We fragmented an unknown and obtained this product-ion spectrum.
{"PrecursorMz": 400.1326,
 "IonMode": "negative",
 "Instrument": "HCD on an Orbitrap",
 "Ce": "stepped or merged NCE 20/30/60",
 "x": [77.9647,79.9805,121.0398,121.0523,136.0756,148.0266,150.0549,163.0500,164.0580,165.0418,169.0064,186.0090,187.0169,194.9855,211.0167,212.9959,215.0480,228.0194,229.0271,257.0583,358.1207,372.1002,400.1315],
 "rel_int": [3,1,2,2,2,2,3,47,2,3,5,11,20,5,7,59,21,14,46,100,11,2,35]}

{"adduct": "[M-H]-", "neutral_mass": "401.1409", "precursor_ion": "C20H22N3O4S-", "fragments": "358.1207 C18H20N3O3S-; 215.0480 C8H11N2O3S-; 211.0167 C8H7N2O3S-; 150.0549 C8H8NO2-", "neutral_losses": "C2H2O (ketene) to 358.1207", "formula": "C20H23N3O4S", "rdbe": "11", "groups": "amide; sulfonamide; benzene ring; indole", "smiles": "CCOc1ccc(NC(C)=O)cc1S(=O)(=O)NCCc1c[nH]c2ccccc12"}
